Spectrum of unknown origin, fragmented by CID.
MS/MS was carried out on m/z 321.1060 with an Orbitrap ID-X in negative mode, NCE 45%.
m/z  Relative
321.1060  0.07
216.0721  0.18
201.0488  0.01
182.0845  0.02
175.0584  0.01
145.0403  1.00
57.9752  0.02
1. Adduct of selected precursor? [M-H]-
2. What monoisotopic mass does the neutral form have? 322.1140
3. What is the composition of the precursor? C19H17N2OS-
4. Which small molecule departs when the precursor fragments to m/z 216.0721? C7H5O
5. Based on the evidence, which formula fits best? C19H18N2OS
6. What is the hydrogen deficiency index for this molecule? 12
7. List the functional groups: amide, benzene ring, thiazole
8. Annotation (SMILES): Cc1cc(C)c(-c2csc(NC(=O)c3ccccc3)n2)c(C)c1
9. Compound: INH6
